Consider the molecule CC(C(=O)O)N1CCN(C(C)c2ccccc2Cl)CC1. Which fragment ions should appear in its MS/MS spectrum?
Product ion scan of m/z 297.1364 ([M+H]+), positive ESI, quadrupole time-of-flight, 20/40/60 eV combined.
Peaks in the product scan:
70.065: 30 "C4H8N+", 77.039: 346 "C6H5+", 84.069: 71 "C4H8N2+", 84.081: 59 "C5H10N+"
85.076: 23 "C4H9N2+", 102.047: 41 "C8H6+", 103.055: 940 "C8H7+", 113.108: 547 "C6H13N2+"
139.031: 999 "C8H8Cl+", 157.097: 41 "C7H13N2O2+", 159.113: 731 "C7H15N2O2+", 297.137: 523 "C15H22ClN2O2+"
Ion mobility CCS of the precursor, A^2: 165.8
